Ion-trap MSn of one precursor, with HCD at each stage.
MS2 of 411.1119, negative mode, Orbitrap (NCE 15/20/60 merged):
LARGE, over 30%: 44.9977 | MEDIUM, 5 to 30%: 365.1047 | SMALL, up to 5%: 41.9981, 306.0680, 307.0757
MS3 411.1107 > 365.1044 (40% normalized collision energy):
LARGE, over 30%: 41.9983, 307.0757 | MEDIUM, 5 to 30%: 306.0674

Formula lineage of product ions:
C22H20ClN2O4- -(CH2O2)-> C21H18ClN2O2-
Adduct: [M+HCOO]-
Formula: C21H19ClN2O2
Smiles: COc1ccc(Cc2ccc(NC(N)=O)cc2)cc1-c1cccc(Cl)c1
